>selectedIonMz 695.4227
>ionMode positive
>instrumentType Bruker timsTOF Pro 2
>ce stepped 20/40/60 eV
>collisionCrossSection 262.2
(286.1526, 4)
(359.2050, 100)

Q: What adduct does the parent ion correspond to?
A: [2M+Na]+
Q: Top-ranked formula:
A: C17H28N4O3
Q: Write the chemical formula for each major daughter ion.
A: 359.2050 C17H28N4NaO3+; 286.1526 C14H21N3NaO2+
Q: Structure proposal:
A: CNC(=O)CC1(O)CCCN(C(=O)c2cn(C)nc2C(C)(C)C)C1
